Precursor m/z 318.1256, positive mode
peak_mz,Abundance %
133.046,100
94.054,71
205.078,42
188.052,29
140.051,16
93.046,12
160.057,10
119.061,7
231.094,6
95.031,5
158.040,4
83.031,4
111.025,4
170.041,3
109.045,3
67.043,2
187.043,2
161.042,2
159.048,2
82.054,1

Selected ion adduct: [M+H]+
Write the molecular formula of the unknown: C16H16FN3O3
Assign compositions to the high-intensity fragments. 231.094 C13H12FN2O+; 205.078 C11H10FN2O+; 188.052 C11H7FNO+; 160.057 C10H7FN+; 158.040 C10H5FN+; 111.025 C6H4FO+; 95.031 C6H4F+; 83.031 C5H4F+
Resolved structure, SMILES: CC(=O)NC(C)C(=O)Nc1ccc(Oc2ccc(F)cc2)cn1
Name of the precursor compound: 2-acetamido-N-[5-(4-fluorophenoxy)pyridin-2-yl]propanamide
Which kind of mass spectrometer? Bruker timsTOF Pro 2
CE: 60 eV
Collision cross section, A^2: 176.6
